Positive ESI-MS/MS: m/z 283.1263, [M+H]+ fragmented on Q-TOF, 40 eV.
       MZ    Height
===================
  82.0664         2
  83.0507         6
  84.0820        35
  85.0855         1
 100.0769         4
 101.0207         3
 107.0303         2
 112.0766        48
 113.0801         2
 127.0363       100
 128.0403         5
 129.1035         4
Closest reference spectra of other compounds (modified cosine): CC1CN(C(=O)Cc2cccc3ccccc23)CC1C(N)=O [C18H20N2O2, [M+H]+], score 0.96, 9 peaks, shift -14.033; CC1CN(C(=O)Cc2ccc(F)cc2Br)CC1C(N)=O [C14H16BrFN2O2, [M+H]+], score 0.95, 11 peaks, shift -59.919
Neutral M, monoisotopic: 282.1180
Suggest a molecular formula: C14H16F2N2O2
Which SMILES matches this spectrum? CC1CN(C(=O)Cc2ccc(F)c(F)c2)CC1C(N)=O
Compound: (3S,4S)-1-[2-(3,4-difluorophenyl)acetyl]-4-methylpyrrolidine-3-carboxamide
